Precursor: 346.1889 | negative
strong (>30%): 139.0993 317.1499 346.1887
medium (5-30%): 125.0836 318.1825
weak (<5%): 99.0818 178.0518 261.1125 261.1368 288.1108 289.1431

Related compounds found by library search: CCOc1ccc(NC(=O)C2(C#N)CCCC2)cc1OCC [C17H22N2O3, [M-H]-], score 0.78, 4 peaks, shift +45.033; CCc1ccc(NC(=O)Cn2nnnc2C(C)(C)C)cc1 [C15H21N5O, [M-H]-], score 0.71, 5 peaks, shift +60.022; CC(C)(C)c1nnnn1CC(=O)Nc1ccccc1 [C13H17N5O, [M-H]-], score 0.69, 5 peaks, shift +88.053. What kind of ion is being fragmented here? [M-H]-. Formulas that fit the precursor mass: C9H27ClFN9O2 (+0.4 ppm), C17H25N5O3 (+1.3 ppm), C17H28ClF2N3 (+6.3 ppm); 23 CHNOPSFCl formulas within 10 ppm. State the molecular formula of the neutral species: C17H25N5O3. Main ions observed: 317.1499 C15H19N5O3-; 288.1108 C13H14N5O3-; 178.0518 C9H8NO3-; 139.0993 C6H11N4-; 125.0836 C5H9N4-. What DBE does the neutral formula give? 8. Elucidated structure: CCOc1ccc(NC(=O)Cn2nnnc2C(C)(C)C)cc1OCC. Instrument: Bruker timsTOF Pro 2. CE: 20 eV. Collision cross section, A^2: 197.1.
